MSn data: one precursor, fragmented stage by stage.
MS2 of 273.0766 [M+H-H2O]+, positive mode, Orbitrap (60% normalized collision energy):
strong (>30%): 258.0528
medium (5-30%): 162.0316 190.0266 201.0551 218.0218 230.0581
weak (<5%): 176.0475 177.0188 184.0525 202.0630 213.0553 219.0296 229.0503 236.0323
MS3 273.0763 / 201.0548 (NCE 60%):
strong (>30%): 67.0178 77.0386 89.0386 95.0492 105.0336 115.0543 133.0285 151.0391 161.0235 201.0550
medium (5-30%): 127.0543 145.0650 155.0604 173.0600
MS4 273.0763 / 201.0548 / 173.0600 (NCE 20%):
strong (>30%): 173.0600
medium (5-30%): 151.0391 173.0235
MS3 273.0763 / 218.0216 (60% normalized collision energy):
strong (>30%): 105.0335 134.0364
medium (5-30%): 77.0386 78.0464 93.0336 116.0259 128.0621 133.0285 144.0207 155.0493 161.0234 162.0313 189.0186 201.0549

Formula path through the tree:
C15H13O5+, minus C3H4O2 gives C12H9O3+, minus CO gives C11H9O2+
C15H13O5+, minus C4H7 gives C11H6O5+
Formula	C15H14O6
Class	Organoheterocyclic compounds > Naphthopyrans > Naphthopyranones
Np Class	Polyketides / Naphthalenes
Smiles	COc1cc(O)cc2cc3c(c(O)c12)C(=O)CC(C)(O)O3
Name	O8-Demethylfonsecin B
